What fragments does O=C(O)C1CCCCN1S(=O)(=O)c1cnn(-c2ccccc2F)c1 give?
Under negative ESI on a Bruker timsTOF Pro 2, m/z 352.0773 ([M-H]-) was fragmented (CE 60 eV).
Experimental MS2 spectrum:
|mass/charge|Relative intensity|annotation|
|---|---|---|
|65.0148|2|C3HN2-|
|75.0248|11||
|90.0358|3||
|95.0309|73|C6H4F-|
|110.0418|60||
|113.0399|8||
|114.0344|5||
|133.0343|3|C5H9O2S-|
|134.0411|29||
|141.0466|100||
|159.0365|21|C9H4FN2-|
|161.0523|54|C9H6FN2-|
Ion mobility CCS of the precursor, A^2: 175.7
